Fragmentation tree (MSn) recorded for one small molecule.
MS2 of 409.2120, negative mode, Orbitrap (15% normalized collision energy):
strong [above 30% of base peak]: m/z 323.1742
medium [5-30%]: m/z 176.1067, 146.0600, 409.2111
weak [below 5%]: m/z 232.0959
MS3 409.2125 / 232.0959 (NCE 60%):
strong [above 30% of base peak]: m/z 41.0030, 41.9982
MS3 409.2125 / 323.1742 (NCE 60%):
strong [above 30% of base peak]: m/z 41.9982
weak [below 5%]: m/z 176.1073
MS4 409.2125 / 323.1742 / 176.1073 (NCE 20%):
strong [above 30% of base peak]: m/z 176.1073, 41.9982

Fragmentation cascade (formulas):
C24H29N2O4-, minus C4H6O2 gives C20H23N2O2-, minus C9H9NO gives C11H14NO-
{"adduct": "[M-H]-", "formula": "C24H30N2O4", "smiles": "c1(CC(NC(=O)c2ccc(C(C)(C)C)cc2)C(=O)NCCC(=O)OC)ccccc1"}
